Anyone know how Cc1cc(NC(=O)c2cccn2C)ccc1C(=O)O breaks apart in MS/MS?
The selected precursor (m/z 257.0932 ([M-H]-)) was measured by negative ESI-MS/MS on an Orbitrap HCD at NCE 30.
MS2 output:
213.1026	100% = C13H13N2O-
213.0450	37%
257.0925	15% = C14H13N2O3-
123.0562	6% = C6H7N2O-
193.0389	6%
